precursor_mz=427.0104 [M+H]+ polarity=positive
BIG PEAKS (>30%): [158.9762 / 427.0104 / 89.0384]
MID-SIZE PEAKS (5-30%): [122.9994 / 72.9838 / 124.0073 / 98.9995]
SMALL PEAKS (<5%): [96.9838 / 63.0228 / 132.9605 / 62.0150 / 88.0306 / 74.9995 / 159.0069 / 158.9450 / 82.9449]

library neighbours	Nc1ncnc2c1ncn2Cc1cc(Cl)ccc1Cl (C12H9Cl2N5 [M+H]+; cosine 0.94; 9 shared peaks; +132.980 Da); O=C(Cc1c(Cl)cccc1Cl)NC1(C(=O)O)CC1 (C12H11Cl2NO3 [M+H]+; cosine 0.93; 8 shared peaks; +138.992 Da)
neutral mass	426.0030
candidate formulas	C18H16Cl2N2O2S2 (+0.2 ppm), C19H11ClF3O4P (-1.0 ppm), C20H7FO10 (+1.9 ppm), C16H6N6O7S (+2.9 ppm), C16H21Cl2O3PS2 (-3.7 ppm); 164 CHNOPSFCl formulas within 5 ppm
formula	C18H16Cl2N2O2S2
fragments	158.9762 C7H5Cl2+, 124.0073 C7H5Cl+, 122.9994 C7H4Cl+, 89.0384 C7H5+
smiles	c1cc(Cl)c(CSC2=NC3CS(=O)(=O)CC3N2c2ccccc2)c(Cl)c1
instrument	Orbitrap ID-X, MSn scans merged into one pseudo-MS2
collision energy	stepped or merged NCE 20/40/45/60
